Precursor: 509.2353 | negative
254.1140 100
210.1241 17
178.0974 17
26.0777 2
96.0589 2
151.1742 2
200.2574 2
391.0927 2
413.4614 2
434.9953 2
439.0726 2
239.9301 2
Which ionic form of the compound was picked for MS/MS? [2M-H]-. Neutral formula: C11H17N3O4. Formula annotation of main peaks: 254.1140 C11H16N3O4-; 210.1241 C10H16N3O2-; 178.0974 C9H12N3O-. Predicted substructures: carboxylic acid; amide; methoxy; pyrazole. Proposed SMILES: COCCC(=O)Nc1cnn(C(C)(C)C(=O)O)c1. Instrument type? Bruker timsTOF Pro 2. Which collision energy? 40 eV. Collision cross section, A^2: 213.9.
